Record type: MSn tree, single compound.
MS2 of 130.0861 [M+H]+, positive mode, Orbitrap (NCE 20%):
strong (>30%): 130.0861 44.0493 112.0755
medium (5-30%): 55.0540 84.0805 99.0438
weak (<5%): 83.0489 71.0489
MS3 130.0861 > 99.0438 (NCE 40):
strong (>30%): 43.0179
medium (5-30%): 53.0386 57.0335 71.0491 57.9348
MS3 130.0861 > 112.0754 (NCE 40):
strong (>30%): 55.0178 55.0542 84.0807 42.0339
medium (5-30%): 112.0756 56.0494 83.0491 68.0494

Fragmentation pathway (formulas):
C6H12NO2+ -(CH5N)-> C5H7O2+
C6H12NO2+ -(H2O)-> C6H10NO+
Formula	C6H11NO2
Smiles	C(C(=O)O)C1CN(C)C1
